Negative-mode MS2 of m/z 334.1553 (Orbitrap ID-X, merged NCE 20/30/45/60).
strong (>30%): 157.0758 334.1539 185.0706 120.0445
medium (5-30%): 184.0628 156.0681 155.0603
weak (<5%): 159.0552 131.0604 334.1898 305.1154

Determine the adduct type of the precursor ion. [M-H]-. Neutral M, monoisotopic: 335.1634. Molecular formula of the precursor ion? C20H20N3O2-. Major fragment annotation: 185.0706 C11H9N2O-, 184.0628 C11H8N2O-, 157.0758 C10H9N2-, 156.0681 C10H8N2-, 120.0445 C7H6NO-. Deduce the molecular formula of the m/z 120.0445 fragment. C7H6NO-. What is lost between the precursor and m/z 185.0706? C9H11NO. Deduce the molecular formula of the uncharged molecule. C20H21N3O2. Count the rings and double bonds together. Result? 12. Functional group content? lactam, benzene ring, imidazole. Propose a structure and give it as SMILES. CCOc1ccc(N2CC(c3nc4ccc(C)cc4[nH]3)CC2=O)cc1.
